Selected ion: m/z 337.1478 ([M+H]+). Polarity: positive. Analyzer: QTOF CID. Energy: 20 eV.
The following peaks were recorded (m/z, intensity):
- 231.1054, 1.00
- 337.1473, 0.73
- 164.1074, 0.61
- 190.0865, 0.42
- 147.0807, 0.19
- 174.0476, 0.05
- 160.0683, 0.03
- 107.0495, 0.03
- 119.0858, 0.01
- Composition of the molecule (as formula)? C16H18F2N4O2
- Structure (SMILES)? CC1COc2ccccc2CN1C(=O)Nc1ccn(CC(F)F)n1
